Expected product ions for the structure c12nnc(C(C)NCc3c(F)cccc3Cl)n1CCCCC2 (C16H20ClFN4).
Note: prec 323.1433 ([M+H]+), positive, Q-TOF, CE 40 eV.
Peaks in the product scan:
**STRONG** 138.103 [C7H12N3+]; 143.006 [C7H5ClF+]
**MEDIUM** 96.056 [C4H6N3+]; 186.049 [C9H10ClFN+]
**WEAK** 164.119 [C9H14N3+]
